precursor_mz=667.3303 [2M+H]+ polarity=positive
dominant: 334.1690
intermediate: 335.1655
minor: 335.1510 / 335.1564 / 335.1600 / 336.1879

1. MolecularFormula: C16H20FN5O2
2. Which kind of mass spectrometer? Bruker timsTOF Pro 2
3. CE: 20 eV
